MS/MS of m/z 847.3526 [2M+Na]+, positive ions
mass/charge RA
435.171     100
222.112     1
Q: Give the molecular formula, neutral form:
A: C20H26F2N2O5
Q: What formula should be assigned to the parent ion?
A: C40H52F4N4NaO10+
Q: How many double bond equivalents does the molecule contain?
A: 8
Q: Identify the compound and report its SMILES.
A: COCC1(O)CCN(C(=O)C2CCCN2C(=O)c2ccccc2OC(F)F)CC1
Q: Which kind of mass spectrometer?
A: Bruker timsTOF Pro 2
Q: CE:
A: 20/40/60 eV combined
Q: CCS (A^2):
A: 271.5
